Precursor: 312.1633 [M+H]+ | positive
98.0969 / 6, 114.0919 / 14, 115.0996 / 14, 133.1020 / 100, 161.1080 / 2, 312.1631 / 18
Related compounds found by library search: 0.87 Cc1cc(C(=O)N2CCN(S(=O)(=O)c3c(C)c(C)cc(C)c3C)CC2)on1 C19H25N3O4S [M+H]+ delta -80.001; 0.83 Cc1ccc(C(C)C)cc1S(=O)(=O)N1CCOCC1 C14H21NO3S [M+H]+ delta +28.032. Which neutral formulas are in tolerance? C16H25NO3S (+1.6 ppm), C11H20F3N5O2 (-2.8 ppm), C14H22FN5S (-6.3 ppm), C13H29NO3S2 (-9.2 ppm); 24 CHNOPSFCl formulas within 10 ppm. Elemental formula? C16H25NO3S. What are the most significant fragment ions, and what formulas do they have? 133.1020 C10H13+, 115.0996 C6H13NO+, 114.0919 C6H12NO+, 98.0969 C6H12N+. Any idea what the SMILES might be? Cc1cc(C)c(C)c(S(=O)(=O)N2CC(C)OC(C)C2)c1C. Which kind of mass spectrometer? Bruker timsTOF Pro 2. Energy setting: 20 eV. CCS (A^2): 168.0.
